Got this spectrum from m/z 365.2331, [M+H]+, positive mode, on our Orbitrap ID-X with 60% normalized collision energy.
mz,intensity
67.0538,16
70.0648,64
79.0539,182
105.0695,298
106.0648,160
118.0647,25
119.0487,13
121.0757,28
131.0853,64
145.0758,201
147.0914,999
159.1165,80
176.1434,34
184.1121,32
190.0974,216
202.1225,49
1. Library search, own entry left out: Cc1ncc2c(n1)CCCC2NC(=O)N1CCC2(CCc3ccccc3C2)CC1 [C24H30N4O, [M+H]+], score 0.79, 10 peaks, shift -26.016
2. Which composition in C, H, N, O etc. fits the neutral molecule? C22H28N4O
3. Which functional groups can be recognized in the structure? urea; benzene ring; pyrrolidine; pyrimidine
4. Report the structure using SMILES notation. c1(CC2CCCN2C(=O)NC2CCCc3nc(C)ncc32)ccc(C)cc1
